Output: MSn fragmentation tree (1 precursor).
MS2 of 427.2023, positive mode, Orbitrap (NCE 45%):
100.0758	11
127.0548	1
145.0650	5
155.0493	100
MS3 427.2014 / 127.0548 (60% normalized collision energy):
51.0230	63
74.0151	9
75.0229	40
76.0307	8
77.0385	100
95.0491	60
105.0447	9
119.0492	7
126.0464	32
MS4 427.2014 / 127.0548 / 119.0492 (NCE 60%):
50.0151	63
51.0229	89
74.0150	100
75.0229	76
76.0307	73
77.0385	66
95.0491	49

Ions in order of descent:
C27H27N2O3+, minus C17H20N2O3 gives C10H7+
Question: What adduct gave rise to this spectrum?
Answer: [M+H]+
Question: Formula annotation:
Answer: C27H26N2O3
Question: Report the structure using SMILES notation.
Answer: Cc1c(C(=O)c2cccc3ccccc23)c2cccc3c2n1C(CN1CCOCC1)CO3
